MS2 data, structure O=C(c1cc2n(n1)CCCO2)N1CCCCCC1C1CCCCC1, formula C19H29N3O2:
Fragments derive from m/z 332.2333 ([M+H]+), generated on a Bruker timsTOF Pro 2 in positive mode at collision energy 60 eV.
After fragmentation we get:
+ ≤ 5 %: 93.045 [C5H5N2+],123.019 [C5H3N2O2+],123.056 [C6H7N2O+]
++ 5–30 %: 68.013 [C3H2NO+],95.024 [C4H3N2O+]
+++ > 30 %: 151.051 [C7H7N2O2+]
CCS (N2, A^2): 181.8
